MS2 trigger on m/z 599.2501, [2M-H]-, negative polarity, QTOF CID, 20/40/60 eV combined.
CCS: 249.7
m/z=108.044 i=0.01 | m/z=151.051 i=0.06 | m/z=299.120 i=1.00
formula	C17H17FN2O2
precursor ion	C34H33F2N4O4-
fragments	299.120 C17H16FN2O2-; 151.051 C7H7N2O2-
name	N-(6-fluoro-1,2,3,4-tetrahydronaphthalen-1-yl)-6-methyl-4-oxo-1,4-dihydropyridine-3-carboxamide
smiles	c1(F)ccc2c(c1)CCCC2NC(=O)c1c[nH]c(C)cc1=O
